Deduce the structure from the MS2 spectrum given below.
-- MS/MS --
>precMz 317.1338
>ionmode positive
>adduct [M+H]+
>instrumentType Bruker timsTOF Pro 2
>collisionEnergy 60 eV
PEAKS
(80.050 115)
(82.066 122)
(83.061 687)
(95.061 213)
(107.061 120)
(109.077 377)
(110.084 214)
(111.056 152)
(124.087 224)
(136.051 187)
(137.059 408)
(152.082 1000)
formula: C12H15F3N6O
smiles: Cc1nn(C)c(C)c1NC(=O)Nc1cnn(CC(F)(F)F)c1
